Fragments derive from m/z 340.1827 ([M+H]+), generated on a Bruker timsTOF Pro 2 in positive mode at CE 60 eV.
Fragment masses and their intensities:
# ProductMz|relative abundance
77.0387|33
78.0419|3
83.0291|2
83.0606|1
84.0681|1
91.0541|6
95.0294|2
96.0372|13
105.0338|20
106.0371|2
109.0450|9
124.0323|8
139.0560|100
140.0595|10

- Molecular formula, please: C20H22FN3O
- Molecular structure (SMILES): COc1ccc(CN2CCN(Cc3ccccc3C#N)CC2)cc1F
- Which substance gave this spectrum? 2-({4-[(3-fluoro-4-methoxyphenyl)methyl]piperazin-1-yl}methyl)benzonitrile
